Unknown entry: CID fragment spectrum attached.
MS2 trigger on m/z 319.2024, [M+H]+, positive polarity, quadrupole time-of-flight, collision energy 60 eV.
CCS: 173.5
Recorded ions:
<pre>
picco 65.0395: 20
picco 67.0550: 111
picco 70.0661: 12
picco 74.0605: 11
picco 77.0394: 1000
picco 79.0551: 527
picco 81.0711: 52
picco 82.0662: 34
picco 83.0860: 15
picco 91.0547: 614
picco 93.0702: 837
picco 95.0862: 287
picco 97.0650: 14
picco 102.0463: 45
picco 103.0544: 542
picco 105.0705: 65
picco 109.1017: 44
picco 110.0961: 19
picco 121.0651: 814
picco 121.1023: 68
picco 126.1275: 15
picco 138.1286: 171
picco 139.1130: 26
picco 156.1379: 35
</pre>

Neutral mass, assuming [M+H]+: 319.2024 - 1.0073 = 318.1951 Da.
Of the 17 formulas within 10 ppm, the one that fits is C18H26N2O3 (+2.5 ppm, RDBE 7).
Candidate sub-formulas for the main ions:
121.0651 C8H9O+, loss of C10H18N2O2
103.0544 C8H7+, loss of C10H20N2O3
93.0702 C7H9+, loss of C11H18N2O3
91.0547 C7H7+, loss of C11H20N2O3; benzyl/tropylium
77.0394 C6H5+, loss of C12H22N2O3; phenyl
These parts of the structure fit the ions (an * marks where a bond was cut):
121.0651 *C(C)c1cccc(O)c1
103.0544 *c1cccc(C(*)C)c1
77.0394 *c1cccc(*)c1
Which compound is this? 1-[(1S)-1-(3-hydroxyphenyl)ethyl]-3-{1-oxaspiro[4.5]decan-4-yl}urea, C18H26N2O3, SMILES CC(NC(=O)NC1CCOC12CCCCC2)c1cccc(O)c1.
